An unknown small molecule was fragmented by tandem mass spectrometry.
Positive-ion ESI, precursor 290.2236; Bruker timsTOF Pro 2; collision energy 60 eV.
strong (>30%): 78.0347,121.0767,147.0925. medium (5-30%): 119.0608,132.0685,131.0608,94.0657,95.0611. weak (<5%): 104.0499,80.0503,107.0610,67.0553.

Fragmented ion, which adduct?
[M+H]+
Based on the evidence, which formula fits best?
C17H27N3O
Enter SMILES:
OC(CN1CCN(c2ccccn2)CC1)C1CCCCC1
